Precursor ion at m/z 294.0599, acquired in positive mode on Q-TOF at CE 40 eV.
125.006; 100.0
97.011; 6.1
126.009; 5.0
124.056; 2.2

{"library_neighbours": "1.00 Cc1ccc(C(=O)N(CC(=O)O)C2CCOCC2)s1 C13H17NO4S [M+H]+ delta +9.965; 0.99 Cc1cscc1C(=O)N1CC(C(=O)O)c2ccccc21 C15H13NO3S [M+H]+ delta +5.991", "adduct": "[M+H]+", "formula": "C14H12FNO3S", "fragments": "97.011 C5H5S+", "smiles": "Cc1ccsc1C(=O)NC(C(=O)O)c1ccccc1F", "name": "2-(2-fluorophenyl)-2-[(3-methylthiophen-2-yl)formamido]acetic acid"}
